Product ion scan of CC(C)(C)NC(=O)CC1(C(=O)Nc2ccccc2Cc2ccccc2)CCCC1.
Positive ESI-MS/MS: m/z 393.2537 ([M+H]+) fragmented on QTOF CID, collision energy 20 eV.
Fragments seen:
{126.092, 4} "C7H12NO+" / {154.087, 44} "C8H12NO2+" / {210.149, 100} "C12H20NO2+" / {320.165, 20} "C21H22NO2+" / {393.253, 3} "C25H33N2O2+"
Ion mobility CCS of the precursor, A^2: 199.6
